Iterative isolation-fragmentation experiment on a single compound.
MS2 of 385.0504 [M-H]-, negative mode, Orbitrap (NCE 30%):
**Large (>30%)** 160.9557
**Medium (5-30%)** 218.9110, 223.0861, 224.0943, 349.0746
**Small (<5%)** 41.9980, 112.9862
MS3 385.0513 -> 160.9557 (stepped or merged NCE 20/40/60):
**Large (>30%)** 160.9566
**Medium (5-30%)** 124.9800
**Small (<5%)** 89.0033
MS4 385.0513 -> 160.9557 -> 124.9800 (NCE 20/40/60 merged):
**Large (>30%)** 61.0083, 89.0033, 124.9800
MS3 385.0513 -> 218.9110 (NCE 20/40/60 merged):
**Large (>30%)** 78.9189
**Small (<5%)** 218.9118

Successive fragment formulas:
C20H15Cl2N2O2- -(C14H12N2O)-> C6H3Cl2O- -(ClH)-> C6H2ClO-
So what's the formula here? C20H16Cl2N2O2
Which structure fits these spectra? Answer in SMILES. O=C(NCc1ccccn1)c1ccc(COc2cc(Cl)ccc2Cl)cc1
